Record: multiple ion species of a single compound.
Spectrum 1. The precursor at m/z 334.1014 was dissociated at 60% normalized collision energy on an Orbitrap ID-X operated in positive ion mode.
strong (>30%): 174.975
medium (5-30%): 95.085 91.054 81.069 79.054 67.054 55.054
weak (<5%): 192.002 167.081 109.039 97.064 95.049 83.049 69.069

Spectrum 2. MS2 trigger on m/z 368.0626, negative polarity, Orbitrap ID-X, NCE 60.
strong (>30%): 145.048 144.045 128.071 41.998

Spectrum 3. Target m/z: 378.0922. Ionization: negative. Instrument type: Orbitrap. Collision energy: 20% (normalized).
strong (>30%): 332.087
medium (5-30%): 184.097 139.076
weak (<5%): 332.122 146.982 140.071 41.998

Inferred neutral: 333.0941 from 334.1014 as [M+H]+; 333.0932 from 368.0626 as [M+Cl]-; 333.0940 from 378.0922 as [M+HCOO]-
FORMULA	C15H18ClF2NO3
FRAGMENTS	from the [M+Cl]- precursor, 128.071 C6H10NO2-, 41.998 CNO-
SMILES	O=C(NC(CCO)C1CCOCC1)c1cc(F)c(F)cc1Cl
